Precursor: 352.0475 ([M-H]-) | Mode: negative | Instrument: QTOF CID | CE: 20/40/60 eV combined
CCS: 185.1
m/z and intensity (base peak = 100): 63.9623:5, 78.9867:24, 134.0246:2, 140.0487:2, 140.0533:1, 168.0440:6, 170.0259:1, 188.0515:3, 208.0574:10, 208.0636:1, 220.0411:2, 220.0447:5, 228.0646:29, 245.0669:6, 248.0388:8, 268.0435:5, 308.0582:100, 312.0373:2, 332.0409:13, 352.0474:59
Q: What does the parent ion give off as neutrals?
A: FH (hydrogen fluoride) to 332.0409; CO2 (carbon dioxide) to 308.0582
Q: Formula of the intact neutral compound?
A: C13H14F3NO5S
Q: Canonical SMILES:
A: CC(CC(=O)Nc1cc(C(=O)O)cc(S(C)(=O)=O)c1)C(F)(F)F
